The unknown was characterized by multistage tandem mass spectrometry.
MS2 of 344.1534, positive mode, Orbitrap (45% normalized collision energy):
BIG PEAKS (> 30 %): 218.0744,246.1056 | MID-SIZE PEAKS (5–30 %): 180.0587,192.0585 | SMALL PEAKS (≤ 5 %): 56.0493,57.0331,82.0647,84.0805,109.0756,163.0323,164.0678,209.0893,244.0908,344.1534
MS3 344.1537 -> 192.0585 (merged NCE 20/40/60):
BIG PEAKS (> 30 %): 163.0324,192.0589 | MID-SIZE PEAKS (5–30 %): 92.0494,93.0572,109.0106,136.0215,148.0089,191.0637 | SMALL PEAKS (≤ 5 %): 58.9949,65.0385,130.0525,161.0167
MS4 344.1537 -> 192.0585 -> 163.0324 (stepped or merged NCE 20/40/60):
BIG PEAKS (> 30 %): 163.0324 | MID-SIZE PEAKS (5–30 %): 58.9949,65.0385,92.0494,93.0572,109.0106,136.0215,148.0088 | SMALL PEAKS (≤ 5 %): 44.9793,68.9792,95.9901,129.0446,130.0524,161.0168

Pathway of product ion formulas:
C17H22N5OS+ -(C8H12N2O)-> C9H10N3S+ -(CH3N)-> C8H7N2S+
Selected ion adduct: [M+H]+
Molecular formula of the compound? C17H21N5OS
What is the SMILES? CCc1nc(C2CCCCN2c2ncnc3sc(C)c(C)c23)no1
